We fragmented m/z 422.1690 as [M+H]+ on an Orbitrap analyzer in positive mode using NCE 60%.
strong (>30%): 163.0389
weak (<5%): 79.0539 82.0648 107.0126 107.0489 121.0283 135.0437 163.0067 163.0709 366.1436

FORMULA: C21H22F3N3O3
SMILES: CN(c1ncccc1C(F)(F)F)C1CCCN(C(=O)c2cccc3c2OCCO3)C1
